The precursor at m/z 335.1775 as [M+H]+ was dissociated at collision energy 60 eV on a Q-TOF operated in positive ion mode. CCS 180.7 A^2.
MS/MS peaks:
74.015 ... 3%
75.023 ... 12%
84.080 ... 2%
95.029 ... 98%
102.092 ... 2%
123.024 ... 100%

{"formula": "C18H23FN2O3", "smiles": "CC1CN(C(=O)C2CCN(C(=O)c3ccc(F)cc3)CC2)CCO1"}
